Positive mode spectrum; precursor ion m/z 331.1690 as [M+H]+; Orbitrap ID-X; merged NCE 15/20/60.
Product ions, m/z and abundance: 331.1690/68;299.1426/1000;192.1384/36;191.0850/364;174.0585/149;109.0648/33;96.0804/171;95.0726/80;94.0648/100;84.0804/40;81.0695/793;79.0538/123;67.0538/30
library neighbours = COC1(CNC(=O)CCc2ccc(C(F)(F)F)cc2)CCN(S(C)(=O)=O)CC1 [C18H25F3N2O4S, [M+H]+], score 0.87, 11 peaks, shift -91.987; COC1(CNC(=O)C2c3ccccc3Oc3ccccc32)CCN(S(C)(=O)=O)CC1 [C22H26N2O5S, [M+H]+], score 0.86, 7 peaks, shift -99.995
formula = C15H26N2O4S
diagnostic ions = 84.0804 = tetrahydropyridinium (piperidine type)
smiles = C1(CNC(=O)C2CC=CCC2)(OC)CCN(S(C)(=O)=O)CC1
